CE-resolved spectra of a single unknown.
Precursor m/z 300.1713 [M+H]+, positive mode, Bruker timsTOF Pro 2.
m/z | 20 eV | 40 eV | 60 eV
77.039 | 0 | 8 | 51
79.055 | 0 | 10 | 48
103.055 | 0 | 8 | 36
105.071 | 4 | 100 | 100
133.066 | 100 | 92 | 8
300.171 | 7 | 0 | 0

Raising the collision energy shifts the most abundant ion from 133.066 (C9H9O+) to 105.071 (C8H9+).
{"formula": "C17H21N3O2", "smiles": "Cc1ccc(C)c(C(=O)N2CCC(c3nc(C)no3)CC2)c1"}
